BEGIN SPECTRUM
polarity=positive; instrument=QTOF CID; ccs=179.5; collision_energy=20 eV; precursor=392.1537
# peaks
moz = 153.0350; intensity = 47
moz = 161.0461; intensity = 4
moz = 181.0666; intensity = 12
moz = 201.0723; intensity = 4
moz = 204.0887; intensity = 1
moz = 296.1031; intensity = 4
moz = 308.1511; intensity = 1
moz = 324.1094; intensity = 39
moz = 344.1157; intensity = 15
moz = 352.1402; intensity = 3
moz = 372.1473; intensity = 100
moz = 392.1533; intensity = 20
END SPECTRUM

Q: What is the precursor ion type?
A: [M+H]+
Q: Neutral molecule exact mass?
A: 391.1456
Q: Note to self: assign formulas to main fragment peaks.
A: 372.1473 C18H19FN5O3+, 324.1094 C16H14N5O3+, 153.0350 C8H6FO2+
Q: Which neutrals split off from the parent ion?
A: FH (hydrogen fluoride) to 372.1473
Q: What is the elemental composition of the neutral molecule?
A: C18H19F2N5O3
Q: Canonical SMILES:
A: CCOc1cc(CN(C)C(=O)c2cnc3c(c2)nnn3C)ccc1OC(F)F
